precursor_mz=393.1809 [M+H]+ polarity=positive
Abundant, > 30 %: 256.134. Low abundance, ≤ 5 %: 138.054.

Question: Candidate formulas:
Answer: C23H24N2O4 (0.0 ppm), C17H29ClF4O3 (-1.3 ppm), C13H26Cl2N10 (+4.4 ppm), C12H24N8O7 (-8.1 ppm); 107 CHNOPSFCl formulas within 10 ppm
Question: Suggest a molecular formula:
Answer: C23H24N2O4
Question: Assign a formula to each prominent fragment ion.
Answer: 256.134 C16H18NO2+, 138.054 C7H8NO2+
Question: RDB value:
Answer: 13
Question: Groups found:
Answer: amide, benzene ring
Question: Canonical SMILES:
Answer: Cc1cccc2c1OCCC2NC(=O)c1ccccc1OCc1c(C)noc1C
Question: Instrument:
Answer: Bruker timsTOF Pro 2
Question: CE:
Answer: 20 eV
Question: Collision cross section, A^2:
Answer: 187.4
